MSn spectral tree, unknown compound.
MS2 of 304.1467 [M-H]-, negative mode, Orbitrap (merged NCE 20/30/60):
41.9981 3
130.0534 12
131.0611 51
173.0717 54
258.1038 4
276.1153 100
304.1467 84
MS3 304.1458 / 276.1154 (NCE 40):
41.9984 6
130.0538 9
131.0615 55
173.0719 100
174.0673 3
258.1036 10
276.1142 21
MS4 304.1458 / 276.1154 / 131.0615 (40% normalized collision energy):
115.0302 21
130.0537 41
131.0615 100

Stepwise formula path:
C19H18N3O-, minus C2H4 gives C17H14N3O-, minus C9H7NO gives C8H7N2-
Q: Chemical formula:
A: C19H19N3O
Q: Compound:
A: 2-methyl-N-(1-phenylcyclobutyl)-1H-1,3-benzodiazole-4-carboxamide
Q: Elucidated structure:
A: Cc1nc2c(C(=O)NC3(c4ccccc4)CCC3)cccc2[nH]1
